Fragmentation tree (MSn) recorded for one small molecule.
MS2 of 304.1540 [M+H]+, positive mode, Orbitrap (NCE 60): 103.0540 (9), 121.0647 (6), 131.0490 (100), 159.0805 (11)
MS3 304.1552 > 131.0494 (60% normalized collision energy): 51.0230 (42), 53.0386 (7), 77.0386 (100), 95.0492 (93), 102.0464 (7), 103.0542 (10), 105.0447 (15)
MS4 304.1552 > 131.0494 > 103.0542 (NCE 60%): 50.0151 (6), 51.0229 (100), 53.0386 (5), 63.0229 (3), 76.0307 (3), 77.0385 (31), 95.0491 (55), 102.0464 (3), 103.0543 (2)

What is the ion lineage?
C17H22NO4+ -(C8H15NO3)-> C9H7O+ -(CO)-> C8H7+
1. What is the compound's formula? C17H21NO4
2. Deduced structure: C1CC(NC(=O)c2ccc(C3CCC3)cc2)(C(=O)O)CCO1
